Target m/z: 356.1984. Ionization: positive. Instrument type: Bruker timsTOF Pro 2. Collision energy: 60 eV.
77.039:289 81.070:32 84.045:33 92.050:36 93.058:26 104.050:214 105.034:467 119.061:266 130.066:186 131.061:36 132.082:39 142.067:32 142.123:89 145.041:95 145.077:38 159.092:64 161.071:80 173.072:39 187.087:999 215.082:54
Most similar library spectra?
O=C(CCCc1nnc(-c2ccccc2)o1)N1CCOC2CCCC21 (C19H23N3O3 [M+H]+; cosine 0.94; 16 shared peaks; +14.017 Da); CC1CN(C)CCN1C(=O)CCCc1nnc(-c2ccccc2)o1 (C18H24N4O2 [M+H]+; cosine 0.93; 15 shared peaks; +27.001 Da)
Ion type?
[M+H]+
Neutral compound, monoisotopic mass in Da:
355.1896
What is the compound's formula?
C20H25N3O3
Major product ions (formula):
187.087 C11H11N2O+; 119.061 C7H7N2+; 105.034 C7H5O+; 104.050 C7H6N+; 77.039 C6H5+
Translate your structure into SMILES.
O=C(CCCc1nnc(-c2ccccc2)o1)N1CCOC2CCCCC21
